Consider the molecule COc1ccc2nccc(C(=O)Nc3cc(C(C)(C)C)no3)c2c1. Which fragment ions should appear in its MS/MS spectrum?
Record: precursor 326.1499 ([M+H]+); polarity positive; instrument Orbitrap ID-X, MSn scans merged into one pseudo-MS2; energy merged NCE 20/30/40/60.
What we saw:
| m/z | rel. int. | ion |
|---|---|---|
| 57.070 | 15 | C4H9+ |
| 90.046 | 10 |  |
| 117.057 | 38 | C8H7N+ |
| 131.060 | 9 |  |
| 142.052 | 32 | C9H6N2+ |
| 160.063 | 32 | C9H8N2O+ |
| 161.047 | 11 |  |
| 185.071 | 34 | C11H9N2O+ |
| 200.071 | 17 |  |
| 203.082 | 100 | C11H11N2O2+ |
| 204.066 | 21 |  |
| 326.150 | 41 | C18H20N3O3+ |
